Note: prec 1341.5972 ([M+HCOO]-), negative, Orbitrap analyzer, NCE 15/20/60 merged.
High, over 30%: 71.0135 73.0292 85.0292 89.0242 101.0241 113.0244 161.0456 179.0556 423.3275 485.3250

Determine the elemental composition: C60H96O30
Formula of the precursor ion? C61H97O32-
Assign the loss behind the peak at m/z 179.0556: C55H86O26
Class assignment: Lipids and lipid-like molecules > Prenol lipids > Terpene glycosides
Molecular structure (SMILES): CC1(C)CCC2(C(=O)OC3OC(COC4OC(CO)C(O)C(O)C4OC4OC(CO)C(O)C(O)C4O)C(O)C(OC4OC(CO)C(O)C(O)C4O)C3O)CCC3(C)C(=CCC4C5(C)CCC(O)C(C)(C(=O)OC6OC(CO)C(O)C(O)C6O)C5CCC43C)C2C1
